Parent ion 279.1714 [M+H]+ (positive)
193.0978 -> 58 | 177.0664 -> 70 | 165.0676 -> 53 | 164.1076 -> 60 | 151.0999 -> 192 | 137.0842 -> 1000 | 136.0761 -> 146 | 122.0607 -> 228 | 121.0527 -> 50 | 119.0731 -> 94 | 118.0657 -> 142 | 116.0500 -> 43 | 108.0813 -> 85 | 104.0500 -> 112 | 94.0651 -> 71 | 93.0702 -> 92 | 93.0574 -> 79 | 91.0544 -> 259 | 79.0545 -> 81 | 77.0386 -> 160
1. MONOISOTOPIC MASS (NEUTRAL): 278.1630
2. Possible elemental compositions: C13H27O4P (-2.1 ppm), C14H27ClO3 (-2.7 ppm), C15H22N2O3 (+3.9 ppm), C10H20F2N6O (-9.1 ppm), C8H19FN8O2 (+9.4 ppm); 13 CHNOPSFCl formulas within 10 ppm
3. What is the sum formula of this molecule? C15H22N2O3
4. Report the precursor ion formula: C15H23N2O3+
5. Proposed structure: CC(C)c1cc(C(=O)N2CCC(O)C2(C)C)cc(O)n1
6. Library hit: 4-(3-hydroxy-2,2-dimethylpyrrolidine-1-carbonyl)-6-(propan-2-yl)pyridin-2-ol
7. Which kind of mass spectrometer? Bruker timsTOF Pro 2
8. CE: 60 eV
